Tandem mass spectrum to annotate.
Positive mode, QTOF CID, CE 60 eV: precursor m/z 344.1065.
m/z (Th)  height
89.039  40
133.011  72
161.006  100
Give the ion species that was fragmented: [M+H]+. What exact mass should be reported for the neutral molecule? 343.0991. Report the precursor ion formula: C17H18N3O3S+. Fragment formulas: 161.006 C9H5OS+, 133.011 C8H5S+. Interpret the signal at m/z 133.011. C8H5S+. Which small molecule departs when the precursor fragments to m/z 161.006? C8H13N3O2. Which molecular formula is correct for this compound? C17H17N3O3S. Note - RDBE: 11. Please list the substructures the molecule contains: amide, methoxy, benzene ring, pyrrolidine, thiophene. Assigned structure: COC1CC(c2nnc(C)o2)N(C(=O)c2cc3ccccc3s2)C1.
